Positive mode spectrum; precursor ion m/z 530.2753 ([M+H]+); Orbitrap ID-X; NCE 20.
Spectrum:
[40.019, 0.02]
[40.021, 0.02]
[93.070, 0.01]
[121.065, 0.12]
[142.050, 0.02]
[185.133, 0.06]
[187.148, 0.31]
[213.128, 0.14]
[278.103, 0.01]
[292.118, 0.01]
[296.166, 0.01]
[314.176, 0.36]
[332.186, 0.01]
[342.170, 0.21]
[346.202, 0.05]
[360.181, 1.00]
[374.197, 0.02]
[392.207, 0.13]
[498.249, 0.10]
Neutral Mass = 529.2676
Precursor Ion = C29H40NO8+
Fragments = 498.249 C28H36NO7+, 392.207 C21H30NO6+, 360.181 C20H26NO5+, 342.170 C20H24NO4+, 314.176 C19H24NO3+, 213.128 C15H17O+, 187.148 C14H19+, 121.065 C8H9O+
Neutral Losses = CH4O (methanol) to 498.249
Formula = C29H39NO8
Rdbe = 11
Class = Carboxylic acids and derivatives / Amino acids, peptides, and analogues
Groups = carboxylic acid; ester; lactam; methoxy
Smiles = COC1C2=C(C(=O)N(C(CCC(=O)O)C(=O)O)C2)C2(C)CCCC(C)(C)C2C1OC(=O)C=CC=CC=CC
